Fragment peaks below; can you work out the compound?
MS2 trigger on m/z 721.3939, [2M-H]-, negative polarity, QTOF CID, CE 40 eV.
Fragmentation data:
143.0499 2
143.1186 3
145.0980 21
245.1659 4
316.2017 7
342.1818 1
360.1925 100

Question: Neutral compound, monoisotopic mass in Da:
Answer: 361.2002
Question: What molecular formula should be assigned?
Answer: C19H27N3O4
Question: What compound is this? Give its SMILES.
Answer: CC(=O)N1CCc2ccccc2C1CC(=O)N(CCN(C)C)CC(=O)O
